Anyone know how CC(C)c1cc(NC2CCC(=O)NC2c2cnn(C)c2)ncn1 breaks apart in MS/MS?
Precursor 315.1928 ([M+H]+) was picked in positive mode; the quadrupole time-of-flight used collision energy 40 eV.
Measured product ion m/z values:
m=95.062 h=182 <C5H7N2+>, m=123.082 h=284, m=133.077 h=100 <C8H9N2+>, m=138.103 h=999 <C7H12N3+>, m=150.105 h=135 <C8H12N3+>, m=161.073 h=184 <C9H9N2O+>, m=178.098 h=296 <C9H12N3O+>, m=202.124 h=105, m=215.130 h=120 <C12H15N4+>, m=217.146 h=249 <C12H17N4+>, m=241.135 h=137, m=255.151 h=95, m=256.157 h=530 <C14H18N5+>, m=270.172 h=605 <C15H20N5+>, m=271.168 h=136 <C14H19N6+>, m=298.167 h=305 <C16H20N5O+>
Ion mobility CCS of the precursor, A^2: 180.6
